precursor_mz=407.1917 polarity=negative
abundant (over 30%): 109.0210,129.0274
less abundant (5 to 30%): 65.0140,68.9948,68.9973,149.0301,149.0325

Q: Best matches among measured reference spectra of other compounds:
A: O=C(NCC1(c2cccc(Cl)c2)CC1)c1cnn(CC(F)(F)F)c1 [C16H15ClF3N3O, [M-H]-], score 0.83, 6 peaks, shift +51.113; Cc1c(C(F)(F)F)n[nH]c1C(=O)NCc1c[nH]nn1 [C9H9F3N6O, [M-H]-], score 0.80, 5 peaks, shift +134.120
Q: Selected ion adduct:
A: [M+HCOO]-
Q: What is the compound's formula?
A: C16H25F3N4O2
Q: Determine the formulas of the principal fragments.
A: 149.0325 C5H4F3N2-; 129.0274 C5H3F2N2-; 109.0210 C5H2FN2-; 68.9948 CF3-; 65.0140 C3HN2-
Q: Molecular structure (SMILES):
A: CC(C)CC(CNC(=O)c1cnn(CC(F)(F)F)c1)N1CCOCC1
Q: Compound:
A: N-[4-methyl-2-(morpholin-4-yl)pentyl]-1-(2,2,2-trifluoroethyl)-1H-pyrazole-4-carboxamide
Q: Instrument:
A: Bruker timsTOF Pro 2
Q: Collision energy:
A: 60 eV
Q: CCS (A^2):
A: 194.6
